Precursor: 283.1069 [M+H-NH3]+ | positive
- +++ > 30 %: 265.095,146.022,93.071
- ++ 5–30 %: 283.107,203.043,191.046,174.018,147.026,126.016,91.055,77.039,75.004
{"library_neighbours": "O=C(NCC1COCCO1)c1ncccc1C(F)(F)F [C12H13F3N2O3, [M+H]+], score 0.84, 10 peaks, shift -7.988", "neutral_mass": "299.1245", "candidate_formulas": "C8H21N5O5S (-0.6 ppm), C8H19ClFN7O2 (-3.7 ppm), C14H16F3N3O (+5.4 ppm), C13H18FN3O4 (-6.6 ppm), C10H23FN3O2PS (+9.7 ppm); 31 CHNOPSFCl formulas within 10 ppm", "formula": "C14H16F3N3O", "precursor_ion": "C14H14F3N2O+", "fragments": "265.095 C14H12F3N2+, 146.022 C6H3F3N+, 77.039 C6H5+", "smiles": "NC1CC(NC(=O)c2cc(C(F)(F)F)ccn2)C12CCC2", "instrument": "Bruker timsTOF Pro 2", "collision_energy": "20/40/60 eV combined", "ccs": "158.4"}
